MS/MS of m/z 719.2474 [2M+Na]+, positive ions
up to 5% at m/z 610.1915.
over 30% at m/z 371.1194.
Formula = C18H18F2N2O3
Name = 2-(2,6-difluorophenyl)-1-[4-(furan-2-carbonyl)piperazin-1-yl]propan-1-one
Smiles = CC(C(=O)N1CCN(C(=O)c2ccco2)CC1)c1c(F)cccc1F
Instrument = Bruker timsTOF Pro 2
Collision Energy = stepped 20/40/60 eV
Ccs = 248.3
